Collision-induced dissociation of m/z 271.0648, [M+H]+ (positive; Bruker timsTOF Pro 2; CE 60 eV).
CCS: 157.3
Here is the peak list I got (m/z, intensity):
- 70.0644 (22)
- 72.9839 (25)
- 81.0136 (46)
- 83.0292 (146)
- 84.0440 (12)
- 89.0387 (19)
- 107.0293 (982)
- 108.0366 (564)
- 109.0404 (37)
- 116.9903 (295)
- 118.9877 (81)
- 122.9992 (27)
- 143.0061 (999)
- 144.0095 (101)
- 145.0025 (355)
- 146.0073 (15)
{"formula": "C12H12ClFN2O2", "smiles": "CC1(C)NC(=O)N(Cc2ccc(Cl)c(F)c2)C1=O", "name": "3-[(4-chloro-3-fluorophenyl)methyl]-5,5-dimethylimidazolidine-2,4-dione"}
